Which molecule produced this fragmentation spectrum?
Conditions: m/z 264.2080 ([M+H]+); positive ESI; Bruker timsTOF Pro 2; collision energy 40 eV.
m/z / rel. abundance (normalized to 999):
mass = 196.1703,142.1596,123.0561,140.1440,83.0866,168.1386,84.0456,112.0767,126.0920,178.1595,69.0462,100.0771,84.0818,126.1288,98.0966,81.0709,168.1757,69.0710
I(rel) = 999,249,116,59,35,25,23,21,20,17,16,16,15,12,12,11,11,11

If [M+H]+ is correct, the neutral compound is 264.2080 - 1.0073 = 263.2007 Da.
6 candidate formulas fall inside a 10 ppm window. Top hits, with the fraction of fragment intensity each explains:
C12H26FN3O2 -0.7 ppm, 25%
C13H30NO2P -2.6 ppm, 25%
C15H25N3O +3.7 ppm, 100%
C12H29N3OS -9.2 ppm, 25%
C8H22FN9 +9.5 ppm, 69%
Unlike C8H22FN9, C15H25N3O can explain m/z 142.1596, namely as C9H20N+.
C15H25N3O is favoured by the fragmentation data (+3.7 ppm; RDBE 5).
Here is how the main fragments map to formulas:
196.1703 C12H22NO+, loss of C3H4N2
142.1596 C9H20N+, loss of C6H6N2O
140.1440 C9H18N+, loss of C6H8N2O
123.0561 C6H7N2O+, loss of C9H19N
83.0866 C6H11+, loss of C9H15N3O
Substructures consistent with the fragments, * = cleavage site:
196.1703 *CCC(=O)N1CCCC(C(C)C)CC1
142.1596 *N1CCCC(C(C)C)CC1
140.1440 *N1CCCC(C(C)C)CC1
123.0561 *C(=O)CCn1cccn1
Best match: CC(C)C1CCCN(C(=O)CCn2cccn2)CC1 [C15H25N3O]
